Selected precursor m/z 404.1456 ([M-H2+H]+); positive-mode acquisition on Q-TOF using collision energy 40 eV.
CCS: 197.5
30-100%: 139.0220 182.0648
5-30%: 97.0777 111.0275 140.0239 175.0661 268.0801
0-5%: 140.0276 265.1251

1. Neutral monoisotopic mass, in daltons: 405.1545
2. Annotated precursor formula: C20H26N3O2S2+
3. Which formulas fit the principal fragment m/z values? 182.0648 C9H12NOS+; 139.0220 C7H7OS+; 111.0275 C6H7S+; 97.0777 C5H9N2+
4. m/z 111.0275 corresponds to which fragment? C6H7S+
5. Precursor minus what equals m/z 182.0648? C11H14N2OS
6. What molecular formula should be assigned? C20H27N3O2S2
7. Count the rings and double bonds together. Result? 9
8. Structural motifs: amide; tertiary amine; piperazine; thiophene
9. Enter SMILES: Cc1scc(C(=O)NCCN2CCN(C(=O)c3csc(C)c3C)CC2)c1C
10. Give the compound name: N-{2-[4-(4,5-dimethylthiophene-3-carbonyl)piperazin-1-yl]ethyl}-4,5-dimethylthiophene-3-carboxamide
